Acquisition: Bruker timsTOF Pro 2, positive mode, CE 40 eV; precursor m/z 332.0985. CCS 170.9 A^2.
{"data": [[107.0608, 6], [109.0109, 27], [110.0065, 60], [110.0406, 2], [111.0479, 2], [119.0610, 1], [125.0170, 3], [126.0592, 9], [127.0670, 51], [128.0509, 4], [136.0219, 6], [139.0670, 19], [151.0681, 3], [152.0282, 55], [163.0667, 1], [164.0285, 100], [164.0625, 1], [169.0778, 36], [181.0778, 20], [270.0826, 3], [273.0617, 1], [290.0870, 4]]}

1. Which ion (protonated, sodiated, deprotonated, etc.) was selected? [M+H]+
2. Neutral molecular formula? C15H14FN5OS
3. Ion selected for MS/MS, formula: C15H15FN5OS+
4. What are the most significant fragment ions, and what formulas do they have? 169.0778 C8H10FN2O+; 152.0282 C6H6N3S+; 127.0670 C6H8FN2+
5. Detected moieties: amide, aniline nitrogen, benzene ring, thiophene, aryl fluoride
6. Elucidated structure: CC(=O)Nc1ccc(F)c(NCc2nc(-c3cccs3)n[nH]2)c1
